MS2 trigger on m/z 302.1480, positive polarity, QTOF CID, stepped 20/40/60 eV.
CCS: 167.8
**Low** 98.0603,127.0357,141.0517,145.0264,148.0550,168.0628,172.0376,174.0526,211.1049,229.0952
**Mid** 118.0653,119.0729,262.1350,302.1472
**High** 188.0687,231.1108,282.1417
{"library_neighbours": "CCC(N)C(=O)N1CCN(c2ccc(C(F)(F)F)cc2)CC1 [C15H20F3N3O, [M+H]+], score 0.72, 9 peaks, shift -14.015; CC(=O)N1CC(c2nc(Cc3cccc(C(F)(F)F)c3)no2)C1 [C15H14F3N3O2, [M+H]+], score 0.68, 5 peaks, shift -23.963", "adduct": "[M+H]+", "candidate_formulas": "C16H22ClF2N (-0.5 ppm), C14H18F3N3O (+1.7 ppm), C11H19F4N3O2 (-2.0 ppm), C11H20ClN7O (-3.5 ppm), C12H23F3NO2P (-3.7 ppm); 29 CHNOPSFCl formulas within 10 ppm", "formula": "C14H18F3N3O", "fragments": "282.1417 C14H18F2N3O+, 231.1108 C11H14F3N2+, 188.0687 C9H9F3N+", "neutral_losses": "FH (hydrogen fluoride) to 282.1417", "smiles": "CC(N)C(=O)N1CCN(c2ccc(C(F)(F)F)cc2)CC1"}
